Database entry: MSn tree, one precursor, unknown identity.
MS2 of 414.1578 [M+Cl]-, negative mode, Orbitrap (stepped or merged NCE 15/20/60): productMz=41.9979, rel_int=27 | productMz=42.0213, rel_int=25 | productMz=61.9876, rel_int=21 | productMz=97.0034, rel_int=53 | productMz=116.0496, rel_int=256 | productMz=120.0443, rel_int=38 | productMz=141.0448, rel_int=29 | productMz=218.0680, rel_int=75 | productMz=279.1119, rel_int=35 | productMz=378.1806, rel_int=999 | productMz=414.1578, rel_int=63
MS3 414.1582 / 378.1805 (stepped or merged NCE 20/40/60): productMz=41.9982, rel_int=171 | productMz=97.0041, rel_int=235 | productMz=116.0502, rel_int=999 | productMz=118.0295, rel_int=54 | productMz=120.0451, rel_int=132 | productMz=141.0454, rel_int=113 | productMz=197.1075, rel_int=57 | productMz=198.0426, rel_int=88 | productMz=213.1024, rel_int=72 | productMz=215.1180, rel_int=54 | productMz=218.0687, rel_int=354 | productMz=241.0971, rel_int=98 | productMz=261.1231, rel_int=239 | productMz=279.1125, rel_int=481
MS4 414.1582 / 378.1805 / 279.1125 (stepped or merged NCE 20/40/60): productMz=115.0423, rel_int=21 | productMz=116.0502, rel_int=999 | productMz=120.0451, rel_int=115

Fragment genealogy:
C22H25ClN3O3-, minus ClH gives C22H24N3O3-
{"formula": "C22H25N3O3", "smiles": "COc1ccc(CNC(=O)C(NC(=O)c2cc3ccccc3[nH]2)C(C)C)cc1", "name": "EiM08-08769"}
